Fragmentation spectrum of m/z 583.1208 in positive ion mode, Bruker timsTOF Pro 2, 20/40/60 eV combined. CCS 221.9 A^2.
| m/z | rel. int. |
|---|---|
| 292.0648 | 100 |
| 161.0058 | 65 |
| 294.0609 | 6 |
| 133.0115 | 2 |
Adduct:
[2M+H]+
Give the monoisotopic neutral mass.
291.0565
Provide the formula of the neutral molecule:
C14H13NO4S
Assigned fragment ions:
292.0648 C14H14NO4S+, 161.0058 C9H5OS+
Which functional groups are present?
carboxylic acid, amide, benzene ring, morpholine, thiophene
Structure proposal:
s1ccc2cc(C(=O)N3CCOC(C(=O)O)C3)ccc12
